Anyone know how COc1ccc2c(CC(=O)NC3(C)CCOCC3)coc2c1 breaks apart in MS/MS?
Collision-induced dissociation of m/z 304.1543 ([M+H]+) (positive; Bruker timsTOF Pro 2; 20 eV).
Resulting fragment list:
-----
(99.0816,4) [C6H11O+]
(161.0606,20) [C10H9O2+]
(163.0763,4) [C10H11O2+]
(189.0555,18) [C11H9O3+]
(206.0821,100) [C11H12NO3+]
(304.1552,3) [C17H22NO4+]
-----
CCS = 169.4
